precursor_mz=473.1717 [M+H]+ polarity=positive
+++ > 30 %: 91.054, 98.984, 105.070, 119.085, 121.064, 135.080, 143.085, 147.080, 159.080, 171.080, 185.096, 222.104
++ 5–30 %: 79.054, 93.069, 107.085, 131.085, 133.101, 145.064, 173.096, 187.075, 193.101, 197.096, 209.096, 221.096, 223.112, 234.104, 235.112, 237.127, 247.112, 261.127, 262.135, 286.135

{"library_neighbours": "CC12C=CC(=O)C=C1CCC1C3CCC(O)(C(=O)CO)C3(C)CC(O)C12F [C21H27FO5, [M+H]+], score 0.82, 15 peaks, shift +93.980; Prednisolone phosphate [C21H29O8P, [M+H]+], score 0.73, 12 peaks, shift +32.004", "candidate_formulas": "C20H38ClO4PS2 (+1.4 ppm), C18H31F6O3PS (+1.8 ppm), C12H28F3N6O8P (-3.0 ppm), C16H23F2N10O3P (-3.4 ppm), C22H30FO8P (-3.8 ppm); 160 CHNOPSFCl formulas within 5 ppm", "formula": "C22H30FO8P", "smiles": "CC1CC2C3CCC4=CC(=O)C=CC4(C)C3(F)C(O)CC2(C)C1(O)C(=O)COP(=O)(O)O", "instrument": "Orbitrap ID-X", "collision_energy": "60% (normalized)"}
